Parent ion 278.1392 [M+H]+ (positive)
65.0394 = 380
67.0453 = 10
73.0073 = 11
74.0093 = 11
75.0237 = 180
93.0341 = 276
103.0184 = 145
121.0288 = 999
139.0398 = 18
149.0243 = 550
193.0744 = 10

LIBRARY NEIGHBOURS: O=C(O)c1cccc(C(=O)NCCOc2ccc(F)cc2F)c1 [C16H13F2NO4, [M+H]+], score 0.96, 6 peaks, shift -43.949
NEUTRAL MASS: 277.1314
FORMULA: C15H19NO4
GROUPS: carboxylic acid, amide, benzene ring
SMILES: O=C(O)c1ccc(C(=O)NCCOC2CCCC2)cc1
NAME: 4-{[2-(cyclopentyloxy)ethyl]carbamoyl}benzoic acid
INSTRUMENT: Bruker timsTOF Pro 2
COLLISION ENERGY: 60 eV
CCS: 168.8
